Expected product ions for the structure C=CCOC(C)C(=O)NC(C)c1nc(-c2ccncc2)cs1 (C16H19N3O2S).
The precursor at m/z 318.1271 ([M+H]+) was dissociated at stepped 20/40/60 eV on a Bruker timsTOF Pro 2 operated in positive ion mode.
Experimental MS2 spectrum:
W up to 5%: [119.061,162.025,192.050,205.066,206.073,232.054,278.079]
M 5 to 30%: [104.050,136.023,163.033,201.036,204.060,216.059,232.091,276.080]
S over 30%: [189.049,190.053,318.128]
CCS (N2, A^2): 184.8
